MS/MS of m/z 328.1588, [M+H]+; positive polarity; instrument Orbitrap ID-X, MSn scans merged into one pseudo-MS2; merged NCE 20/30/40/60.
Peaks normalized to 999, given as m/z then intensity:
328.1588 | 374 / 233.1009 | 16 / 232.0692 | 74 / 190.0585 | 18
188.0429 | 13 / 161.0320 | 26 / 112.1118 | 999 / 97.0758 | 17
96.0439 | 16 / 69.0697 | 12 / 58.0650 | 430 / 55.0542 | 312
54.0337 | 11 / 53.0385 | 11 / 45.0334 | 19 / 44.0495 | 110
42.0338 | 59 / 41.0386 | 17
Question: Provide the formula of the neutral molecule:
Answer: C17H21N5S
Question: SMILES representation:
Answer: C1CCCCN(CCc2nn3c(-c4ccccc4)nnc3s2)C1
